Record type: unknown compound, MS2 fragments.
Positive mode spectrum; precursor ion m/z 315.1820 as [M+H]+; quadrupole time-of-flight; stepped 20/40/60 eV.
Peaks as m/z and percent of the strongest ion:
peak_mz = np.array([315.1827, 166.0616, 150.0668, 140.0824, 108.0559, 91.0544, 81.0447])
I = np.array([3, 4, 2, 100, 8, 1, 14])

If [M+H]+ is correct, the neutral compound is 315.1820 - 1.0073 = 314.1747 Da.
Formula: C17H22N4O2, +1.4 ppm, RDBE 9 (one of 28 candidates at 10 ppm).
The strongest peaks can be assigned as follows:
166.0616 C7H8N3O2+, loss of C10H15N
140.0824 C6H10N3O+, loss of C11H13NO
108.0559 C5H6N3+, loss of C12H17NO2
81.0447 C4H5N2+, loss of C13H18N2O2
Substructures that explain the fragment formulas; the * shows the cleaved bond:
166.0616 *C(=O)Nc1cc(COC)ncn1
140.0824 *Nc1cc(COC)ncn1
108.0559 *Cc1cc(N*)ncn1
81.0447 *c1cc(*)ncn1
Conclusion: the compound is COCc1cc(NC(=O)NC(C)CCc2ccccc2)ncn1, formula C17H22N4O2.
